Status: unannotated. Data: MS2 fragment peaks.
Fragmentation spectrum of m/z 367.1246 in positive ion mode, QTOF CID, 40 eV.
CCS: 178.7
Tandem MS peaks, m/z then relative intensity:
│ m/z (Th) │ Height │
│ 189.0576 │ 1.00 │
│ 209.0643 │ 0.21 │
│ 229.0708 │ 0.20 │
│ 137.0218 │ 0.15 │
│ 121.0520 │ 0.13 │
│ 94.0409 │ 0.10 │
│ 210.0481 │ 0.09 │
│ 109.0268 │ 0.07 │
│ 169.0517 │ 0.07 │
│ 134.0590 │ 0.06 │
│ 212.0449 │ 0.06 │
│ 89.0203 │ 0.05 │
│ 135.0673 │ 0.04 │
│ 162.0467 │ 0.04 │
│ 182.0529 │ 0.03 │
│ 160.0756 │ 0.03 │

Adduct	[M+H]+
Formula	C14H13F3N8O
Smiles	FC(F)(F)C1(c2nc(C3CC3)no2)CCN(c2nccn3nnnc23)C1
